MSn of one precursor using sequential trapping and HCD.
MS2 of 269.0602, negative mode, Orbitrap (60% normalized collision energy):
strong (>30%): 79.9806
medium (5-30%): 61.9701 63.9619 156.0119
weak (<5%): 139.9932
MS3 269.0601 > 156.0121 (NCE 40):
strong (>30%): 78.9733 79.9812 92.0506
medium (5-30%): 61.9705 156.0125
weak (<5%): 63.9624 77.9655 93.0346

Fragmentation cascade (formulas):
C11H13N2O4S- -(C5H7NO2)-> C6H6NO2S-
ADDUCT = [M-H]-
FORMULA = C11H14N2O4S
SMILES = c1(N(C)CC=C)ccc(S(N)(=O)=O)cc1C(=O)O
